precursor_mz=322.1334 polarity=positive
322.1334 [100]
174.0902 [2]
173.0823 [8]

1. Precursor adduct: [M+H]+
2. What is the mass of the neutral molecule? 321.1259
3. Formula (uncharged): C14H19N5O2S
4. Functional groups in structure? sulfonamide, pyrimidine
5. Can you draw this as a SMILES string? CN(CC1CN(c2ncnc3[nH]ccc23)C1)S(=O)(=O)C1CC1
6. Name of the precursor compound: N-methyl-N-[(1-{7H-pyrrolo[2,3-d]pyrimidin-4-yl}azetidin-3-yl)methyl]cyclopropanesulfonamide
7. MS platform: Orbitrap ID-X
8. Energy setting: NCE 20%
